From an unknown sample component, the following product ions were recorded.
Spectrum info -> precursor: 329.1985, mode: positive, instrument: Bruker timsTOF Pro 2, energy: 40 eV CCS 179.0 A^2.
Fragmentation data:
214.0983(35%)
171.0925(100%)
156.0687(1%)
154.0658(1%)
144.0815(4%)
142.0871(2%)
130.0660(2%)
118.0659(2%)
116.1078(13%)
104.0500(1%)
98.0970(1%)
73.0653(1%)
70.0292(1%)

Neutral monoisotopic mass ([M+H]+): 329.1985 - 1.0073 = 328.1912 Da
Formula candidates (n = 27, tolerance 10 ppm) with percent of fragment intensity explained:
C9H26FN8O2P +3.6 ppm, 76%
C18H24N4O2 +4.0 ppm, 100%
C10H28N6O4S +5.9 ppm, 93%
Formula C18H24N4O2 matches the most product ion signal (+4.0 ppm, 9 rings plus double bonds).
Key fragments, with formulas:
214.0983 C12H12N3O+, loss of C6H13NO
171.0925 C11H11N2+, loss of C7H14N2O2
116.1078 C6H14NO+, loss of C12H11N3O
Structural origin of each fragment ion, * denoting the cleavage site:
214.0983 *C(=O)NCCc1ccn(-c2ccccc2)n1
171.0925 *CCc1ccn(-c2ccccc2)n1
116.1078 *N1CCOC(C)(C)C1
Correct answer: CC1(C)CN(C(=O)NCCc2ccn(-c3ccccc3)n2)CCO1 with formula C18H24N4O2
